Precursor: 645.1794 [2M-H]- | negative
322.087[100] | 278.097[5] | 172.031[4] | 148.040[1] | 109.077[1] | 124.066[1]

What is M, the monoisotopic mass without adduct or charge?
323.0940
What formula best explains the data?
C14H17N3O4S
What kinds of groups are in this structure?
carboxylic acid, aniline nitrogen, sulfonamide, benzene ring, imidazole
Identify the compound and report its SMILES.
Cc1ccc(NS(=O)(=O)c2c[nH]c(C(C)C)n2)cc1C(=O)O
Which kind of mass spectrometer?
Bruker timsTOF Pro 2
CE:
40 eV
CCS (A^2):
237.9
